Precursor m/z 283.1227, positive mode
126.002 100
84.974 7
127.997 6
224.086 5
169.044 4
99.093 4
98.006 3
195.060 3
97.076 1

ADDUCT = [M+H]+
NEUTRAL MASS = 282.1150
CANDIDATE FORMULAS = C12H24ClO3P (+0.9 ppm), C12H18N4O2S (+1.3 ppm), C9H17ClF2N6 (-6.0 ppm); 25 CHNOPSFCl formulas within 10 ppm
FORMULA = C12H18N4O2S
SMILES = CNC(=O)CN1CCN(C(=O)c2csnc2C)CC1
INSTRUMENT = Bruker timsTOF Pro 2
COLLISION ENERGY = 40 eV
CCS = 169.6
